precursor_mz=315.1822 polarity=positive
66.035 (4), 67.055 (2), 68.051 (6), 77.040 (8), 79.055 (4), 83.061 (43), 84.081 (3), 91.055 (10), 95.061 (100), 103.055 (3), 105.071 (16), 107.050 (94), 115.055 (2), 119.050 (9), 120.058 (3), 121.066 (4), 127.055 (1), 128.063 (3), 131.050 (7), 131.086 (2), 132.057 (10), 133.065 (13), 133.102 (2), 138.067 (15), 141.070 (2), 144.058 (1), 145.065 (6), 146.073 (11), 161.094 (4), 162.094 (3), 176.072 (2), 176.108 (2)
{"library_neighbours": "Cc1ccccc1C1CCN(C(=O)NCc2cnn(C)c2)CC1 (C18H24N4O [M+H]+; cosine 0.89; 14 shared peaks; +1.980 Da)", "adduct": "[M+H]+", "formula": "C17H22N4O2", "diagnostic_ions": "91.055 = benzyl/tropylium, 77.040 = phenyl", "groups": "phenol, urea, benzene ring, piperidine, pyrazole", "smiles": "C(=O)(NCc1c[nH]nc1C)N1CCC(c2ccc(O)cc2)CC1", "instrument": "Bruker timsTOF Pro 2", "collision_energy": "60 eV", "ccs": "172.4"}
